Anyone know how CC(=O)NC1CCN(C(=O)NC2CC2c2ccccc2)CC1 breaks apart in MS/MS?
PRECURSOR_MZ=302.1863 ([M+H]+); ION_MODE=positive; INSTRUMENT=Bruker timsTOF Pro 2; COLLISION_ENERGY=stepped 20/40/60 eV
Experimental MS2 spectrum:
> 30 % at m/z 99.056 127.087 169.098 302.186.
5–30 % at m/z 67.054 84.081 110.061 115.054 117.070 126.091 143.118.
≤ 5 % at m/z 91.055.
